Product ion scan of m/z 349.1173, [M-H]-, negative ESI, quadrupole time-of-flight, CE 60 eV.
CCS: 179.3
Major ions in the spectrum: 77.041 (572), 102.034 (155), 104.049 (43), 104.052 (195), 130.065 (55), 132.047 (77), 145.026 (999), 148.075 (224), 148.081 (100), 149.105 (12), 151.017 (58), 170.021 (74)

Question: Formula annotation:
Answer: C18H17F3N2O2
Question: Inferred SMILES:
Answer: O=C(CCNC(=O)c1cccc(C(F)(F)F)c1)NCc1ccccc1
